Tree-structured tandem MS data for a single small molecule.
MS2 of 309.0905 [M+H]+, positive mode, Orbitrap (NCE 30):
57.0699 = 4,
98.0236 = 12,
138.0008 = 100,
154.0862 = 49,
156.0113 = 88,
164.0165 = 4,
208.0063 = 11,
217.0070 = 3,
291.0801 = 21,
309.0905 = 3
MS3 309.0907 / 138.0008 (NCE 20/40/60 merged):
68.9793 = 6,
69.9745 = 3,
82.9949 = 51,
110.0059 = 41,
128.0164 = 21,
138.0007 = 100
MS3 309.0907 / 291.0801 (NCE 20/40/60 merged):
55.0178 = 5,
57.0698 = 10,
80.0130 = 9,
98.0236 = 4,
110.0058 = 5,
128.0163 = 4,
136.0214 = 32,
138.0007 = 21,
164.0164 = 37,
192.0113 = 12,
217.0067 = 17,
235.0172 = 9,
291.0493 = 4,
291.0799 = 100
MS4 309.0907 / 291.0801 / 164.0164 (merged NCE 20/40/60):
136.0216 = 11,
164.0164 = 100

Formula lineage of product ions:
C14H17N2O4S+, minus C8H13NO3 gives C6H4NOS+
C14H17N2O4S+, minus H2O gives C14H15N2O3S+, minus C6H9NO2 gives C8H6NOS+
{"formula": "C14H16N2O4S", "smiles": "CCCCN1C(=O)CC(Sc2ncccc2C(=O)O)C1=O"}
